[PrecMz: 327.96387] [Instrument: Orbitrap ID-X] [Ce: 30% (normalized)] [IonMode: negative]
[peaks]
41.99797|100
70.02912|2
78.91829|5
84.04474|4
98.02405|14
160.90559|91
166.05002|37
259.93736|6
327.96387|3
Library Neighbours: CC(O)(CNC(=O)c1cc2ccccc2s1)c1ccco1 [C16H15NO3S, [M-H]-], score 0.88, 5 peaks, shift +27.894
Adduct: [M-H]-
Neutral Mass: 328.9721
Formula: C12H12BrNO3S
Precursor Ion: C12H11BrNO3S-
Rdbe: 7
Smiles: CC(O)(CNC(=O)c1cc(Br)cs1)c1ccco1
